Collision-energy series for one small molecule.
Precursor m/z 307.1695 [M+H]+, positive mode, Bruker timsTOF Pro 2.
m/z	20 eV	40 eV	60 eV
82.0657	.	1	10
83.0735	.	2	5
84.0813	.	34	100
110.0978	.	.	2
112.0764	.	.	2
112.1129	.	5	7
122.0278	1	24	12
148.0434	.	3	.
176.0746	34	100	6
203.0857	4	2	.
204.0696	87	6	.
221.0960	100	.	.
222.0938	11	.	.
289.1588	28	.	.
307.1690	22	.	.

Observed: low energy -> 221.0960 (C8H17N2O3S+) base peak; high energy -> 84.0813 (C5H10N+) base peak.
{"formula": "C13H26N2O4S", "smiles": "CCS(=O)(=O)N1CCCC(C(=O)NC(C)(C)CCO)C1"}
